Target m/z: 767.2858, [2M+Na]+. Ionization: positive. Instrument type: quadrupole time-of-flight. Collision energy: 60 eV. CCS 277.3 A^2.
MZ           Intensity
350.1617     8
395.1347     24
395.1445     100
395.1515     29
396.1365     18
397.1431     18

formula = C20H21FN2O4
